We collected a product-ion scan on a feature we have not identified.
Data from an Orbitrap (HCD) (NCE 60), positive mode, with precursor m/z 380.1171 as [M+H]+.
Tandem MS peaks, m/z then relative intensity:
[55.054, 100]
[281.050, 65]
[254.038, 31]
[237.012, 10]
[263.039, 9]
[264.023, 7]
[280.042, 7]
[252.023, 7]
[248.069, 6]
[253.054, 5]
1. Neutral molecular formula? C19H17N5O2S
2. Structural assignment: N#Cc1c(N)nc(SCC(N)=O)c(C#N)c1-c1ccc(OCC2CC2)cc1
3. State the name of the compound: BAY 60-6583
